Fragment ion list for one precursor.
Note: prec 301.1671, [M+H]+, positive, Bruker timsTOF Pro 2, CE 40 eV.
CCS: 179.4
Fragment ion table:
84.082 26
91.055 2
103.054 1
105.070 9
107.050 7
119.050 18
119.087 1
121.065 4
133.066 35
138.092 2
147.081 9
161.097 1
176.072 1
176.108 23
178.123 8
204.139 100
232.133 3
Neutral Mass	300.1586
Precursor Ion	C16H21N4O2+
Fragments	176.108 C11H14NO+, 107.050 C7H7O+, 84.082 C5H10N+
Formula	C16H20N4O2
Rdbe	9
Groups	amide; pyridine
Name	2-methyl-N-[(1S,3R)-3-[(5-methyl-1,3,4-oxadiazol-2-yl)methyl]cyclopentyl]pyridine-3-carboxamide
Smiles	Cc1nnc(CC2CCC(NC(=O)c3cccnc3C)C2)o1
